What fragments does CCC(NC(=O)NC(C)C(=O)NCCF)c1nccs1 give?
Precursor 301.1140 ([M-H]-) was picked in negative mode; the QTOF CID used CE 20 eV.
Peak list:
| m/z | rel. int. | ion |
|---|---|---|
| 133.079 | 100 | C5H10FN2O- |
| 113.072 | 15 | C5H9N2O- |
| 159.057 | 6 |  |
| 238.064 | 5 | C10H12N3O2S- |
| 139.052 | 5 | C6H7N2O2- |
CCS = 179.1
